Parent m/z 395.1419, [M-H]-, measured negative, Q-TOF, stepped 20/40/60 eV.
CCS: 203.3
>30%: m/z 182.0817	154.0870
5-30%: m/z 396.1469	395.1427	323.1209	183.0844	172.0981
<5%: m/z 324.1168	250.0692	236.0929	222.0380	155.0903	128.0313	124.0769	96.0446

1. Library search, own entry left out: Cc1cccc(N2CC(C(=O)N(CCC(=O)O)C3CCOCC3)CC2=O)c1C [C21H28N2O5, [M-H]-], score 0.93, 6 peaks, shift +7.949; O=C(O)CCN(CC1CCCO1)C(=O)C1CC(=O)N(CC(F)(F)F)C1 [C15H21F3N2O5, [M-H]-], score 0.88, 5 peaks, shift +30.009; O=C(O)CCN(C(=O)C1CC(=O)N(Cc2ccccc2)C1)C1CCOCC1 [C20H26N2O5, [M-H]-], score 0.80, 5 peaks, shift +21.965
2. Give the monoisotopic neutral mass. 396.1497
3. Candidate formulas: C19H22F2N2O5 (-1.3 ppm), C20H29ClN2S2 (+7.8 ppm), C18H17FN8O2 (+8.4 ppm), C16H28O9S (+9.5 ppm); 139 CHNOPSFCl formulas within 10 ppm
4. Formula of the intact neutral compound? C19H22F2N2O5
5. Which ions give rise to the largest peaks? 182.0817 C9H12NO3-; 172.0981 C8H14NO3-; 154.0870 C8H12NO2-
6. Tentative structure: O=C(O)CCN(C(=O)C1CC(=O)N(c2cc(F)cc(F)c2)C1)C1CCOCC1
